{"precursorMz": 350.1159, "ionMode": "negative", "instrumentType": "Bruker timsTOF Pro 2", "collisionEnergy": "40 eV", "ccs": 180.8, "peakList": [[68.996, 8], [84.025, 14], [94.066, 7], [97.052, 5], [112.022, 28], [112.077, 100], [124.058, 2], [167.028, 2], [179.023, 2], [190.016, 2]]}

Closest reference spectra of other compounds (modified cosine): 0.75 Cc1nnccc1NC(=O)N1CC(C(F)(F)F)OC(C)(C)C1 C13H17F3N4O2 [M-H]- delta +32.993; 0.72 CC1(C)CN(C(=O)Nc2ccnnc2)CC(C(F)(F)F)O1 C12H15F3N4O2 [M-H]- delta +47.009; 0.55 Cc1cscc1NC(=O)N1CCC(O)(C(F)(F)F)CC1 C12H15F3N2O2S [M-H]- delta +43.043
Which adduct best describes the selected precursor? [M-H]-
What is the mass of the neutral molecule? 351.1228
Predicted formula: C14H20F3N3O2S
Fragment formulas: 112.077 C6H10NO-, 112.022 C5H6NS-, 97.052 C5H7NO-, 94.066 C6H8N-, 68.996 CF3-
Assigned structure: CCc1cnc(CNC(=O)N2CC(C(F)(F)F)OC(C)(C)C2)s1
Name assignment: N-[(5-ethyl-1,3-thiazol-2-yl)methyl]-2,2-dimethyl-6-(trifluoromethyl)morpholine-4-carboxamide
